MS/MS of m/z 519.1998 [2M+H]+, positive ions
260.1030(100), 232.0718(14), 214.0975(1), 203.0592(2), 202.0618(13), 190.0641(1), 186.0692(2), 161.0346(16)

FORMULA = C13H13N3O3
FRAGMENTS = 260.1030 C13H14N3O3+; 232.0718 C11H10N3O3+; 202.0618 C10H8N3O2+; 161.0346 C8H5N2O2+
NAME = 5-{6-oxa-1-azaspiro[3.3]heptane-1-carbonyl}-2,3-dihydro-1H-1,3-benzodiazol-2-one
SMILES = O=C(c1ccc2[nH]c(=O)[nH]c2c1)N1CCC12COC2
INSTRUMENT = Bruker timsTOF Pro 2
COLLISION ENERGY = stepped 20/40/60 eV
CCS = 224.4
